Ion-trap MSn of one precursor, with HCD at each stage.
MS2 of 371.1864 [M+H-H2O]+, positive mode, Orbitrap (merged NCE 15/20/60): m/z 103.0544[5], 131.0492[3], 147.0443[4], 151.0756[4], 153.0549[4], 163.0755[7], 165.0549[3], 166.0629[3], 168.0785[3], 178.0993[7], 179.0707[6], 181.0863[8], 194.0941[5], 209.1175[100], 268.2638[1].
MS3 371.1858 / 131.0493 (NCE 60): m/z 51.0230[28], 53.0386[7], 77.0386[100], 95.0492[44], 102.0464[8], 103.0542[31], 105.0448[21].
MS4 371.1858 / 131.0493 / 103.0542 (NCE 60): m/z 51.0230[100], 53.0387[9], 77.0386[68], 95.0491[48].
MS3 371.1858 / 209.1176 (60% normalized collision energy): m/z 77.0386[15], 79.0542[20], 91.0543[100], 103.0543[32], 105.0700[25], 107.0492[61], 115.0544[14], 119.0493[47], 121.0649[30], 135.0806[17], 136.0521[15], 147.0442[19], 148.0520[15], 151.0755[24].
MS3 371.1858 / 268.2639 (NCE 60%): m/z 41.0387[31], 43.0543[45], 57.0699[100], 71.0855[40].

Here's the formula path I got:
C22H27O5+, minus C13H20O4 gives C9H7O+, minus CO gives C8H7+
C22H27O5+, minus C10H10O2 gives C12H17O3+
FORMULA	C22H28O6
CLASS	Cinnamyl alcohols
SMILES	COc1cc(C=CCO)ccc1OC(C)Cc1cc(OC)c(OC)c(OC)c1
